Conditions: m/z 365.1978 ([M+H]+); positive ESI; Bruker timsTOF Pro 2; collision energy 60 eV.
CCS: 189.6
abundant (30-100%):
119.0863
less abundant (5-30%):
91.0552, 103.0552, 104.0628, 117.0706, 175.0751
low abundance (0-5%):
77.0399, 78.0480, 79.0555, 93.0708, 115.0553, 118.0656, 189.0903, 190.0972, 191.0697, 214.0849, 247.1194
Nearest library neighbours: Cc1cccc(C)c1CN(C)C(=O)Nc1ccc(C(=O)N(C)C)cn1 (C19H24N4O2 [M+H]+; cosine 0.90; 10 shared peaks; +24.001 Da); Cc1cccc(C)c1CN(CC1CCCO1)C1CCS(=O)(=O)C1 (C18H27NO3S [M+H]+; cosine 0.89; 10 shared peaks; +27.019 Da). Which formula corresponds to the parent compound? C21H24N4O2. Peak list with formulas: 119.0863 C9H11+, 117.0706 C9H9+, 91.0552 C7H7+. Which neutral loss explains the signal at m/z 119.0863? C12H14N4O2. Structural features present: amide, benzene ring, pyridine, pyrazole. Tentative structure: Cc1ccc(CN(C)C(=O)c2cc(C3CC3)nc3c2c(=O)[nH]n3C)c(C)c1.
